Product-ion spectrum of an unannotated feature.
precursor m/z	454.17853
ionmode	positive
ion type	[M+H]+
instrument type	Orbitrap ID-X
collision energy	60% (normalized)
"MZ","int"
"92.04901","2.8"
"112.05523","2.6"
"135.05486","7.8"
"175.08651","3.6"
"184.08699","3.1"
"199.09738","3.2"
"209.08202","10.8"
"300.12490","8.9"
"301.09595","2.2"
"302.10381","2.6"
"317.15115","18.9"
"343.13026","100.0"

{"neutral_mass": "453.1713", "precursor_ion": "C25H21FN7O+", "fragments": "343.13026 C19H15N6O+, 317.15115 C18H17N6+, 300.12490 C18H14N5+, 209.08202 C12H9N4+, 135.05486 C7H7N2O+", "formula": "C25H20FN7O", "rdbe": "19", "groups": "aniline nitrogen; urea; benzene ring; pyrazole; pyrimidine; aryl fluoride", "name": "SP-96", "smiles": "Cn1cc(-c2ccc3c(Nc4cccc(NC(=O)Nc5cccc(F)c5)c4)ncnc3c2)cn1"}
